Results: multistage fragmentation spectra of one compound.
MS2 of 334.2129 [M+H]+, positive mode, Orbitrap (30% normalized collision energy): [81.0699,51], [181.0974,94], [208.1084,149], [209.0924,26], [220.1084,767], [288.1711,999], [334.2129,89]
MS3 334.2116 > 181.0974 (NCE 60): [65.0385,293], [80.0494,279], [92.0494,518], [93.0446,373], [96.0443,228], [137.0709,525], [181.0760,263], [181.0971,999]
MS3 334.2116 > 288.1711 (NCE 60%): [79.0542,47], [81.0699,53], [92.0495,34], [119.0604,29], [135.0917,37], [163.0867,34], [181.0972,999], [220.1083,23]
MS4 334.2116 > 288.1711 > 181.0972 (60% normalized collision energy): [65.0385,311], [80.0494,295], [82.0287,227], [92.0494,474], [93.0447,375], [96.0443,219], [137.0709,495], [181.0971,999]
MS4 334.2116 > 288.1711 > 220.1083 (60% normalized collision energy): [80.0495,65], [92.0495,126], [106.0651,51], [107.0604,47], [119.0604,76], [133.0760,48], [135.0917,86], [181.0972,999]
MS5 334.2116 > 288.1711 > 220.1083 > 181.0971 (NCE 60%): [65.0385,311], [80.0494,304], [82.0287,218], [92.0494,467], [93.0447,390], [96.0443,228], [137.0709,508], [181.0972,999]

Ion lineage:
C18H28N3O3+ -(C2H6O)-> C16H22N3O2+ -(C5H8)-> C11H14N3O2+ -(C2HN)-> C9H13N2O2+
formula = C18H27N3O3
smiles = CCOC1(C)CCN(C(=O)c2cc(N3CCOCC3)ccn2)CC1
